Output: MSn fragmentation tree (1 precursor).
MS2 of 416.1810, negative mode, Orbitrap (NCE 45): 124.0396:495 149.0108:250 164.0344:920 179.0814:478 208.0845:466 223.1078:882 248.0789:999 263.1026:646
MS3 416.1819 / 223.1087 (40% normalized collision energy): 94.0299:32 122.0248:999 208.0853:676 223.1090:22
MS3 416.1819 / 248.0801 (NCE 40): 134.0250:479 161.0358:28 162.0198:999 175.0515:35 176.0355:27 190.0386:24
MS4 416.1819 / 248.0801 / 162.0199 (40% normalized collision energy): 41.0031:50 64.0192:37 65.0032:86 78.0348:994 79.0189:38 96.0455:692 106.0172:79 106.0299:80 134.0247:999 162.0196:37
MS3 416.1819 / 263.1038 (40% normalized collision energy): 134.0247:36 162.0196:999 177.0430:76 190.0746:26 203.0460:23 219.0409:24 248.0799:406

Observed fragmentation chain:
C21H26N3O6-, minus C10H11NO3 gives C11H15N2O3-
C21H26N3O6-, minus C9H14NO2 gives C12H12N2O4-, minus C4H8NO gives C8H4NO3-
C21H26N3O6-, minus C8H11NO2 gives C13H15N2O4-
Q: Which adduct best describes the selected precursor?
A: [M-H]-
Q: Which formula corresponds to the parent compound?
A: C21H27N3O6
Q: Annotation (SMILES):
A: COc1ccc(NC(=O)Cn2cc(OC)c(=O)cc2CN2CCOCC2)cc1OC
